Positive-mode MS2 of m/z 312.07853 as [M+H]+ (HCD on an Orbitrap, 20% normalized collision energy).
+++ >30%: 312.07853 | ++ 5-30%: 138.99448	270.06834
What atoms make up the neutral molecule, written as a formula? C18H14ClNO2
What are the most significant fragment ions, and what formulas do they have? 270.06834 C16H13ClNO+; 138.99448 C7H4ClO+
Any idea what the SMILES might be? O=C(C)c1c(C)c(C(=O)c2ccc(Cl)cc2)n2ccccc12
